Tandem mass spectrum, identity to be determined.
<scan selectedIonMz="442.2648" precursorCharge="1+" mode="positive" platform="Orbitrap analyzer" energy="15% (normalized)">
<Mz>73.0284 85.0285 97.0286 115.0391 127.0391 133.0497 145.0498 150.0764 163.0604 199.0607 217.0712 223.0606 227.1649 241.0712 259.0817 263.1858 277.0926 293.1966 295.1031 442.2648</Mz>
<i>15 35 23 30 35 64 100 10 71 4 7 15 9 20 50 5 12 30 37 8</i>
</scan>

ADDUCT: [M+NH4]+
FORMULA: C19H36O10
NAME: (2R,3R,4S,5S,6R)-2-octoxy-6-[[(2S,3R,4S,5R)-3,4,5-trihydroxyoxan-2-yl]oxymethyl]oxane-3,4,5-triol
SMILES: CCCCCCCCOC1OC(COC2OCC(O)C(O)C2O)C(O)C(O)C1O
MAIN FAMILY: Crassulaceae
